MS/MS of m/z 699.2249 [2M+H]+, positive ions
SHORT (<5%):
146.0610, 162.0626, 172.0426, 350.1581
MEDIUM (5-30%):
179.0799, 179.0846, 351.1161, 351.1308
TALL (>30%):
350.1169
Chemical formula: C16H19N3O4S. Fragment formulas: 350.1169 C16H20N3O4S+, 179.0846 C6H15N2O2S+, 146.0610 C9H8NO+. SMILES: CS(=O)(=O)N1CCCC1CNC(=O)c1c[nH]c2ccccc2c1=O. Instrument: Bruker timsTOF Pro 2. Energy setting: 40 eV. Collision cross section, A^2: 249.3.
